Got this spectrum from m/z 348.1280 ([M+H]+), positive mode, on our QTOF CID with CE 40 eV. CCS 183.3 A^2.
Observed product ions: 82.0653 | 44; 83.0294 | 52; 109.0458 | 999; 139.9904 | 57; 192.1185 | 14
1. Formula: C18H19ClFN3O
2. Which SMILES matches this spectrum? O=C(NC1CCN(Cc2ccccc2F)CC1)c1cnccc1Cl
